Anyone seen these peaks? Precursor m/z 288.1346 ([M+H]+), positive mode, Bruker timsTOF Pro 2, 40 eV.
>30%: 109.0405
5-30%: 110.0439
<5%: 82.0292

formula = C15H17N3O3
smiles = COC(=O)C(Cc1ccccc1)NC(=O)c1cnn(C)c1
